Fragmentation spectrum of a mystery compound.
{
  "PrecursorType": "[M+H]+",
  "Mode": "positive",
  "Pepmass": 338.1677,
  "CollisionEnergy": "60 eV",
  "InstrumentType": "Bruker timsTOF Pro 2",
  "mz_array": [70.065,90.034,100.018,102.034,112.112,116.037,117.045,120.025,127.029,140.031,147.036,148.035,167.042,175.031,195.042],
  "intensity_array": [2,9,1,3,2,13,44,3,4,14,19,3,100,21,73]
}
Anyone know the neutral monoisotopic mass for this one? 337.1602
Parent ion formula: C17H22F2N3O2+
Which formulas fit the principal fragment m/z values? 167.042 C8H5F2N2+, 117.045 C7H5N2+, 116.037 C7H4N2+
Q: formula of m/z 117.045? C7H5N2+
Which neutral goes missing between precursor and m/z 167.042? C9H17NO2
Deduce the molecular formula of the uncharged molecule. C17H21F2N3O2
Total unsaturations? 8
Which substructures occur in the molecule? amide; methoxy; benzene ring; piperidine; imidazole
SMILES: COC1CCN(C(=O)c2ccc3[nH]c(C(F)F)nc3c2)CC1(C)C
Identify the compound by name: 2-(difluoromethyl)-5-(4-methoxy-3,3-dimethylpiperidine-1-carbonyl)-1H-1,3-benzodiazole
